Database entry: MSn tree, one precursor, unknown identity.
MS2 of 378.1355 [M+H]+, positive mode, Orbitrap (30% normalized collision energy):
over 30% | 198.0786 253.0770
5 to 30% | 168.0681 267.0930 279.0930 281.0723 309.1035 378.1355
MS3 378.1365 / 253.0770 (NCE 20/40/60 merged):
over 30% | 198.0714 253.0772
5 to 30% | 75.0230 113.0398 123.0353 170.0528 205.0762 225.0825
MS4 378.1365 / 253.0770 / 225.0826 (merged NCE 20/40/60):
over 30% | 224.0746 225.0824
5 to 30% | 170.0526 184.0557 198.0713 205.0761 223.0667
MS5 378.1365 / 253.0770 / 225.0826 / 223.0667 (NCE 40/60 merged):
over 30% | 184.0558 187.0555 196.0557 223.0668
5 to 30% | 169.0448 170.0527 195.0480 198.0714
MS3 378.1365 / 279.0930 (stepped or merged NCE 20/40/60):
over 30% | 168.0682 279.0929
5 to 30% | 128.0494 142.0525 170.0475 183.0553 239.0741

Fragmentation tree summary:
C20H17FN5O2+, minus C5H7N3O gives C15H10FN2O+, minus CO gives C14H10FN2+, minus H2 gives C14H8FN2+
C20H17FN5O2+, minus C3H5N3O gives C17H12FN2O+
Question: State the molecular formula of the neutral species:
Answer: C20H16FN5O2
Question: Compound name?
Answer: N-[5-(4-fluorophenoxy)isoquinolin-8-yl]-3-(1H-1,2,3-triazol-1-yl)propanamide
Question: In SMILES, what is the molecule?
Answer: O=C(CCn1ccnn1)Nc1ccc(Oc2ccc(F)cc2)c2ccncc12
